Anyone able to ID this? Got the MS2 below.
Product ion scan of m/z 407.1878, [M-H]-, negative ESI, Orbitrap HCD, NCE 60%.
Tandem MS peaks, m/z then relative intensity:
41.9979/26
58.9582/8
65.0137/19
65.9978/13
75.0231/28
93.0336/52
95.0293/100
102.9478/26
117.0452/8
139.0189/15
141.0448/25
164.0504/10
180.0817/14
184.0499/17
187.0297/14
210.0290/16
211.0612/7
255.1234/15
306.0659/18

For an [M-H]- ion, the uncharged species has mass 407.1878 + 1.0073 = 408.1951 Da.
Considering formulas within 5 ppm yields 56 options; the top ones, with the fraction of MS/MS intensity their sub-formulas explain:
C15H29FN6O4S -1.0 ppm, 78%
C16H22F2N10O +1.1 ppm, 88%
C13H23F3N10O2 -1.7 ppm, 85%
C23H25FN4O2 -2.6 ppm, 92%
The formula C23H25FN4O2 best accounts for the observed fragments, at -2.6 ppm and RDBE 13.
Here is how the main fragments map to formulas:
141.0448 C9H5N2-, loss of C14H19FN2O2
95.0293 C6H4F-, loss of C17H20N4O2
93.0336 C6H5O-, loss of C17H19FN4O
75.0231 C6H3-, loss of C17H21FN4O2
41.9979 CNO-, loss of C22H24FN3O; cyanate
Record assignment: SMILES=c1cc(F)cc(C(=O)Nc2c(C(=O)N(CCC)CCC)cnn2-c2ccccc2)c1; formula=C23H25FN4O2
